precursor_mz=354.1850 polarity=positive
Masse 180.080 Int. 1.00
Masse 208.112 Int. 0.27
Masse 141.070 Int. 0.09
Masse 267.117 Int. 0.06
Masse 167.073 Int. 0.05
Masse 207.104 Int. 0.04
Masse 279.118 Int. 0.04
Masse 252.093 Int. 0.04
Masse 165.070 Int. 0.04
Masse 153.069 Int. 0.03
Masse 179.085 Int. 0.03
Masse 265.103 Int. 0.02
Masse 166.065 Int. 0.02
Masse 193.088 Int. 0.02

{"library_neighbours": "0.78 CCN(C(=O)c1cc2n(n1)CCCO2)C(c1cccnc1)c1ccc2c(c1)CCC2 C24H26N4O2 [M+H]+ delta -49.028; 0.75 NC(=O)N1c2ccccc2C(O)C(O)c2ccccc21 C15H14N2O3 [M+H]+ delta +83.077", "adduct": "[M+H]+", "neutral_mass": "353.1780", "formula": "C25H23NO", "smiles": "OC(c1ccc2ccccc2c1)(c1ccc2ccccc2c1)C1CCCN1", "name": "(R)-DI-2-NAPHTHYLPROLINOL", "instrument": "Orbitrap ID-X", "collision_energy": "NCE 60"}
